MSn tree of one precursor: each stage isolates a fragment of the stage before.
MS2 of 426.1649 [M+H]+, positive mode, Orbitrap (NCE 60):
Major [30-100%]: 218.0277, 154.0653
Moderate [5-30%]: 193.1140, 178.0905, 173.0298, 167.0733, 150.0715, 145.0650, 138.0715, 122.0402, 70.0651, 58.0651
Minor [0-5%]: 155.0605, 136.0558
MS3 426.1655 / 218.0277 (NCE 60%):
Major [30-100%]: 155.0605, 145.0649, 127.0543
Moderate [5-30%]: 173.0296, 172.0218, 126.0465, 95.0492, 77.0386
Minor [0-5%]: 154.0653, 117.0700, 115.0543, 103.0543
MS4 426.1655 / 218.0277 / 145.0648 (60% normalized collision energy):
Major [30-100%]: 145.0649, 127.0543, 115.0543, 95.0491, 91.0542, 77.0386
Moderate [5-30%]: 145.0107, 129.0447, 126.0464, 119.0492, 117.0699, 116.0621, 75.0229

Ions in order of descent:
C23H25FN3O2S+, minus C12H17FN2 gives C11H8NO2S+
Formula: C23H24FN3O2S
Smiles: O=S1(=O)c2cccc3cccc(c23)N1CCCN1CCN(c2ccc(F)cc2)CC1
Name: Fananserin
